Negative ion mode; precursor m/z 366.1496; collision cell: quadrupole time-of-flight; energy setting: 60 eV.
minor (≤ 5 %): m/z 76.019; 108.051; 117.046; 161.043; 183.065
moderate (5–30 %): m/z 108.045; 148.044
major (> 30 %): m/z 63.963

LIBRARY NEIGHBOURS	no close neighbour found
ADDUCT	[M-H]-
CANDIDATE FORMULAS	C17H25N3O4S (+0.8 ppm), C13H27ClN5O3P (+7.8 ppm), C10H25ClF3N7S (+9.8 ppm); 71 CHNOPSFCl formulas within 10 ppm
FORMULA	C17H25N3O4S
PRECURSOR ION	C17H24N3O4S-
FRAGMENTS	148.044 C5H10NO2S-; 108.045 C6H6NO-; 63.963 O2S-
SMILES	COc1ccc(C(=O)N2CCCC(S(=O)(=O)NC3CCCC3)C2)cn1
